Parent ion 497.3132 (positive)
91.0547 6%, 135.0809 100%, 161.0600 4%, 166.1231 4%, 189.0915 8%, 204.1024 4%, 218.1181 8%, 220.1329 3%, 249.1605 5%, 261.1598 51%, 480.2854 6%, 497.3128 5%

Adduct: [2M+H]+
Formula: C14H20N2O2
Fragments: 249.1605 C14H21N2O2+; 218.1181 C13H16NO2+; 204.1024 C12H14NO2+; 189.0915 C12H13O2+; 166.1231 C10H16NO+; 161.0600 C10H9O2+; 135.0809 C9H11O+; 91.0547 C7H7+
Rdbe: 6
Smiles: CCOc1ccccc1CN(C)C(=O)C1CNC1
Instrument: Bruker timsTOF Pro 2
Collision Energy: 40 eV
Ccs: 224.4
